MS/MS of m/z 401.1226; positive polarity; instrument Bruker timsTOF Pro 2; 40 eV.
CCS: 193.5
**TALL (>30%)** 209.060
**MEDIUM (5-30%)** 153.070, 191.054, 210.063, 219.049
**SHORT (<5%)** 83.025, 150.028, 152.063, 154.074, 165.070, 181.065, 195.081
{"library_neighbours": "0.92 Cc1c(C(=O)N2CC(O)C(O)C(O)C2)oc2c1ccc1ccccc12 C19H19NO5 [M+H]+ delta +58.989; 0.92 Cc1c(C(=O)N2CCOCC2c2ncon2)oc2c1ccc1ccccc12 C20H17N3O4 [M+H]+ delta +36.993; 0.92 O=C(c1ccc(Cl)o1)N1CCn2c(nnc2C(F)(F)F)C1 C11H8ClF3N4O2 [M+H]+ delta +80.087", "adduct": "[M+H]+", "neutral_mass": "400.1147", "formula": "C20H15F3N4O2", "name": "7-{3-methylnaphtho[1,2-b]furan-2-carbonyl}-3-(trifluoromethyl)-5H,6H,7H,8H-[1,2,4]triazolo[4,3-a]pyrazine", "smiles": "Cc1c(C(=O)N2CCn3c(nnc3C(F)(F)F)C2)oc2c1ccc1ccccc12"}
